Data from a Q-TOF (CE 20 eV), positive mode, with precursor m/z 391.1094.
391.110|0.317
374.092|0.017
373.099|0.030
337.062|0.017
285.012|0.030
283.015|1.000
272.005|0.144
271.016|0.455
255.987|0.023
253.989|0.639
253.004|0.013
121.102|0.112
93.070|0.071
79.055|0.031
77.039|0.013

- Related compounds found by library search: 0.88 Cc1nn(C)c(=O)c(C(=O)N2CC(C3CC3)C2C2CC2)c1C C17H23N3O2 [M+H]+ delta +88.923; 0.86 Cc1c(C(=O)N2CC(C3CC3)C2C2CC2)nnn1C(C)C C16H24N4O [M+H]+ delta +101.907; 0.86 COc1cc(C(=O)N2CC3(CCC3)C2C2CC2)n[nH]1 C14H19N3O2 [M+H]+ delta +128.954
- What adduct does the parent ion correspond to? [M+H]+
- Formula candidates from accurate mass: C19H20Cl2N4O (+1.8 ppm), C19H28Cl2S2 (+3.0 ppm), C19H17ClF2N4O (-9.7 ppm); 173 CHNOPSFCl formulas within 10 ppm
- So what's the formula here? C19H20Cl2N4O
- Elemental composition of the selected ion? C19H21Cl2N4O+
- What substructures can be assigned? amide; benzene ring; aryl chloride
- Give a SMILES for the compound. Cc1nc(C(=O)N2CC(C3CC3)C2C2CC2)nn1-c1c(Cl)cccc1Cl
